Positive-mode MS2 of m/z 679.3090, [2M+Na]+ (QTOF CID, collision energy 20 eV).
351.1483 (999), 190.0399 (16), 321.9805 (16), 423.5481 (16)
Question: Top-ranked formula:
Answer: C19H21FN2O2
Question: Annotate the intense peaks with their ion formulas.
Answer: 351.1483 C19H21FN2NaO2+
Question: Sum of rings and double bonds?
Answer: 10
